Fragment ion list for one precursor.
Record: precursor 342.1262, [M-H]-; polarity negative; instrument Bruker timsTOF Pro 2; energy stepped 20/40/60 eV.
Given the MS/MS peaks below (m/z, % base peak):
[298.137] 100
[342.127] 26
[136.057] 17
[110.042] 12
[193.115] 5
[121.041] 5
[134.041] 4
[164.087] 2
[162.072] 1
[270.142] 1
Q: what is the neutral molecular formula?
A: C18H18FN3O3
Q: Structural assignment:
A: O=C(O)c1ccc(C(=O)N2CCC(Nc3ccc(F)cc3)CC2)nc1
Q: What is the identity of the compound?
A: 6-{4-[(4-fluorophenyl)amino]piperidine-1-carbonyl}pyridine-3-carboxylic acid
